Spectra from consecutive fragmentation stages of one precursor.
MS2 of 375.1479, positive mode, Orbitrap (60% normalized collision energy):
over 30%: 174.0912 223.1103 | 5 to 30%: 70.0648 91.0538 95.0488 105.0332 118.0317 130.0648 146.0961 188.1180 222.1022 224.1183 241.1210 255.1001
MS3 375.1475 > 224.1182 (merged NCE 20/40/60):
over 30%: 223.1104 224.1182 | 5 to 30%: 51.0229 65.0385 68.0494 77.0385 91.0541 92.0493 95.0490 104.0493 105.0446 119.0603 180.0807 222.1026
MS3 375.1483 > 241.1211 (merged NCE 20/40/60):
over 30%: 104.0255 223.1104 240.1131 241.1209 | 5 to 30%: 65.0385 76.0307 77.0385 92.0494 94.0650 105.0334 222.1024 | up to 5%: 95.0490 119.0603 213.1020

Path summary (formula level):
C18H23N4O3S+ -(C4H9NO3S)-> C14H14N3+
{"adduct": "[M+H]+", "formula": "C18H22N4O3S", "smiles": "Cc1c(NC(=O)c2ccc(S(=O)(=O)N3CCCC3)cc2)n[nH]c1C1CC1"}
